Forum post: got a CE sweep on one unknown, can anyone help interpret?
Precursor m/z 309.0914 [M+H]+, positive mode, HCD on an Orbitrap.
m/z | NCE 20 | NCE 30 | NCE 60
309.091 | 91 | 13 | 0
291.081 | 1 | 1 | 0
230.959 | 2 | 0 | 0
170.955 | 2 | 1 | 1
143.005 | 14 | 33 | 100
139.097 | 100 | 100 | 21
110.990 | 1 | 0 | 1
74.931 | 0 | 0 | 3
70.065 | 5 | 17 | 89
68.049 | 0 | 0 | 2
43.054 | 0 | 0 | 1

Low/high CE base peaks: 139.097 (C6H11N4+) / 143.005 (C7H5ClF+).
Give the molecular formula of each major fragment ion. 143.005 C7H5ClF+, 139.097 C6H11N4+, 70.065 C4H8N+. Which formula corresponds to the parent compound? C14H14ClFN4O. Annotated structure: O=C(Cc1c(F)cccc1Cl)N1CCC(n2nccn2)C1.
